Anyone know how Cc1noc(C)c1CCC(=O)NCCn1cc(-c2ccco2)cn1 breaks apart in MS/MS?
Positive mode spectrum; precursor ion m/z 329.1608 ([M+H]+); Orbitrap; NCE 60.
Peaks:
(43.0179, 3) C2H3O+, (44.0495, 14) C2H6N+, (68.0493, 87) C4H6N+, (82.0650, 5) C5H8N+, (86.0599, 12) C4H8NO+, (98.0600, 4) C5H8NO+, (110.0600, 100) C6H8NO+, (135.0552, 4) C7H7N2O+, (151.0866, 10) C8H11N2O+, (161.0709, 2) C9H9N2O+, (195.1128, 9) C10H15N2O2+
